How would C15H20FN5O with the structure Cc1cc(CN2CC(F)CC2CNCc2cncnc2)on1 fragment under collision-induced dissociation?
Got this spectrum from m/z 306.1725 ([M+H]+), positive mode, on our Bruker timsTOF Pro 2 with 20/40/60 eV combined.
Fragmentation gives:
| 68.049 | 7.2 | = C4H6N+;
| 94.065 | 3.8 | = C6H8N+;
| 96.045 | 47.6 | = C5H6NO+;
| 102.072 | 4.1 | = C5H9FN+;
| 108.081 | 2.9 |;
| 114.072 | 14.6 | = C6H9FN+;
| 126.072 | 2.2 | = C7H9FN+;
| 128.087 | 3.9 | = C7H11FN+;
| 197.109 | 100.0 | = C10H14FN2O+;
| 212.120 | 10.2 | = C10H15FN3O+;
| 286.166 | 2.4 | = C15H20N5O+;
| 306.173 | 20.3 | = C15H21FN5O+
